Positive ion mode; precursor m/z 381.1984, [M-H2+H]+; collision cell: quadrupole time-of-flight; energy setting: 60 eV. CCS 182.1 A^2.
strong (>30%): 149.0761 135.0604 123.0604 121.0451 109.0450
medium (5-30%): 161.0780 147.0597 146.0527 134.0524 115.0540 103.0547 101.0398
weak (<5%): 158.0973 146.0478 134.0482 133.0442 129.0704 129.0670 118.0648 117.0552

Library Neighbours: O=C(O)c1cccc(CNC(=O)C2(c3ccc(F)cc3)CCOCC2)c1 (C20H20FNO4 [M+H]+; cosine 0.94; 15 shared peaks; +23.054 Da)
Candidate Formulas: C17H33Cl2FN4 (+0.4 ppm), C23H27FN2O2 (+2.9 ppm), C13H25F3N8O2 (+4.0 ppm), C18H28ClFN6 (+5.2 ppm), C20H31FN2O2S (-5.9 ppm); 54 CHNOPSFCl formulas within 10 ppm
Formula: C23H27FN2O2
Groups: amide, aniline nitrogen, benzene ring, aryl fluoride
Smiles: CC(CNC(=O)C1(c2ccc(F)cc2)CCOCC1)N1CCc2ccccc21
Name: N-[2-(2,3-dihydro-1H-indol-1-yl)propyl]-4-(4-fluorophenyl)oxane-4-carboxamide
